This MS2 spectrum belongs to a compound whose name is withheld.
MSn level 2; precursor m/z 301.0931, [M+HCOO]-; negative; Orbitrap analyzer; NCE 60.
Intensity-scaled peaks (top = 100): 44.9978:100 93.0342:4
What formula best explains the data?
C12H16O6
Compound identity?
Phenyl beta-D-glucopyranoside
Structural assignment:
OCC1OC(Oc2ccccc2)C(O)C(O)C1O
